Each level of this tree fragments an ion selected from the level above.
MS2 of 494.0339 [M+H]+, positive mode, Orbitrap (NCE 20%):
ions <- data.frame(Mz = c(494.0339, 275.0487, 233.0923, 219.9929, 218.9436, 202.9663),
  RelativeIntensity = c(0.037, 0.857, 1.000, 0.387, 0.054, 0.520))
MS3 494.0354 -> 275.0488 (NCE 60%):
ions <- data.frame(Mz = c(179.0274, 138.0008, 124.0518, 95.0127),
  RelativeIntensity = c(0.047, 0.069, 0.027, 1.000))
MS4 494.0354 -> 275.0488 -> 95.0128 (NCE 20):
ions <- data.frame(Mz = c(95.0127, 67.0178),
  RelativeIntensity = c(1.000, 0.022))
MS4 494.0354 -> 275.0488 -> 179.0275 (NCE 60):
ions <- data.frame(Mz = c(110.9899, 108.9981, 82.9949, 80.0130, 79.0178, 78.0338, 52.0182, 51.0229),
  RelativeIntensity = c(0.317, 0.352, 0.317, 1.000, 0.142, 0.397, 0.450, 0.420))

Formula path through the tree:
C21H18Cl2N3O5S+ -(C8H7Cl2NO2)-> C13H11N2O3S+ -(C8H8N2OS)-> C5H3O2+
C21H18Cl2N3O5S+ -(C8H7Cl2NO2)-> C13H11N2O3S+ -(C5H4O2)-> C8H7N2OS+
Formula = C21H17Cl2N3O5S
Smiles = C(=S)(NC(=O)c1cc(Cl)cc(Cl)c1OC)Nc1cc(NC(=O)c2ccco2)ccc1OC
Name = N-[3-({[(3,5-dichloro-2-methoxybenzoyl)amino]carbothioyl}amino)-4-methoxyphenyl]-2-furamide
